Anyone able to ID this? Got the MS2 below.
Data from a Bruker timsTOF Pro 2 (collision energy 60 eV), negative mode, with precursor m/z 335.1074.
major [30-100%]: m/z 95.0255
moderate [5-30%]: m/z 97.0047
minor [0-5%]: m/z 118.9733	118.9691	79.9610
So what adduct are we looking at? [M-H]-
State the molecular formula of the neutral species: C16H20N2O4S
Give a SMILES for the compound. c1cccc2c1CCCC2S(=O)(=O)Cc1nc(CCOC)no1
Compound: 3-(2-methoxyethyl)-5-[(1,2,3,4-tetrahydronaphthalene-1-sulfonyl)methyl]-1,2,4-oxadiazole
